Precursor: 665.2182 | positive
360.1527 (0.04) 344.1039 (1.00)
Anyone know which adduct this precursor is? [2M+Na]+. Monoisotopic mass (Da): 321.1147. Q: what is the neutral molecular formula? C15H19N3O3S. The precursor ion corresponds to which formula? C30H38N6NaO6S2+. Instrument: Bruker timsTOF Pro 2. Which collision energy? 20 eV. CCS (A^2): 293.1.
